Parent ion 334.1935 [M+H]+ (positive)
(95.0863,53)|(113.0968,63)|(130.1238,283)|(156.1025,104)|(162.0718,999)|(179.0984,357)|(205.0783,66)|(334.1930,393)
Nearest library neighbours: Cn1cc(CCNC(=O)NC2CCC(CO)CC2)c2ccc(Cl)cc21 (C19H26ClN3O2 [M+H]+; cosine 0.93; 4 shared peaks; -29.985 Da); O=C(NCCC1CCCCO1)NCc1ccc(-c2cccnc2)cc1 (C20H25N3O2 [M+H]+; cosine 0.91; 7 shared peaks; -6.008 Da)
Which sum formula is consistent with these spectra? C18H24FN3O2
Fragment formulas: 205.0783 C11H10FN2O+; 179.0984 C10H12FN2+; 162.0718 C10H9FN+; 156.1025 C8H14NO2+; 130.1238 C7H16NO+; 113.0968 C7H13O+; 95.0863 C7H11+
SMILES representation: CC1CC(CNC(=O)NCCc2c[nH]c3ccc(F)cc23)CCO1
Instrument: Bruker timsTOF Pro 2
CE: 20 eV
CCS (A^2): 174.5
